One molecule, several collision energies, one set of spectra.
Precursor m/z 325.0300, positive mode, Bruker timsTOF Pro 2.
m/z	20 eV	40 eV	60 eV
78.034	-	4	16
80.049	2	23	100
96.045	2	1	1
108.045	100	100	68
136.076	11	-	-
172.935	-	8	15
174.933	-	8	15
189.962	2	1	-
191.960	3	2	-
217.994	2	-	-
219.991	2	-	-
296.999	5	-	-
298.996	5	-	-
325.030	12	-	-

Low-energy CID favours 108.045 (C6H6NO+), whereas high-energy CID favours 80.049 (C5H6N+).
1. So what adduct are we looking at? [M+H]+
2. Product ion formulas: 172.935 C4H2BrN2O+; 136.076 C8H10NO+; 108.045 C6H6NO+; 80.049 C5H6N+; 78.034 C5H4N+
3. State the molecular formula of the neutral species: C12H13BrN4O2
4. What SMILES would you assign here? CCOc1ncccc1CNC(=O)c1[nH]ncc1Br
